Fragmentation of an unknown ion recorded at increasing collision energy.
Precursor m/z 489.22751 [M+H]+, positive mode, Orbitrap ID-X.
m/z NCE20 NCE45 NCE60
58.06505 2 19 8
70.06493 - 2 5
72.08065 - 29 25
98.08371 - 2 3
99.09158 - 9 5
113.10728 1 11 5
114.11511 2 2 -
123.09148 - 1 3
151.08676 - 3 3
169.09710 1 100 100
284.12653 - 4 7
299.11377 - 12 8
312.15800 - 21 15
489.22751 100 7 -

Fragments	113.10728 C6H13N2+, 72.08065 C4H10N+, 58.06505 C3H8N+
Formula	C23H32N6O4S
Smiles	CCCc1nc(C)c2c(=O)nc(-c3cc(S(=O)(=O)N4CCN(CC)CC4)ccc3OCC)[nH]n12
Name	2-[2-ethoxy-5-(4-ethylpiperazin-1-yl)sulfonylphenyl]-5-methyl-7-propyl-1H-imidazo[5,1-f][1,2,4]triazin-4-one
